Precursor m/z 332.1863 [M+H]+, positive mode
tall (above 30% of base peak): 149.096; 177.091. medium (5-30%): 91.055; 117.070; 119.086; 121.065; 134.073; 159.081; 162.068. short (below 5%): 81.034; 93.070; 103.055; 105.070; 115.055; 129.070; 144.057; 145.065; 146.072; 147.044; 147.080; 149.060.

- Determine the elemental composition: C19H25NO4
- Annotated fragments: 177.091 C11H13O2+; 162.068 C10H10O2+; 149.096 C10H13O+; 134.073 C9H10O+; 121.065 C8H9O+; 119.086 C9H11+; 117.070 C9H9+; 91.055 C7H7+
- Diagnostic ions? 91.055 = benzyl/tropylium
- double_bond_equivalents: 8
- Structure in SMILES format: COCCN(Cc1ccco1)Cc1cc(OC)cc2c1OC(C)C2
- Record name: [(furan-2-yl)methyl][(5-methoxy-2-methyl-2,3-dihydro-1-benzofuran-7-yl)methyl](2-methoxyethyl)amine
- Instrument: Bruker timsTOF Pro 2
- Collision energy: 40 eV
- Collision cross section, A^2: 176.3
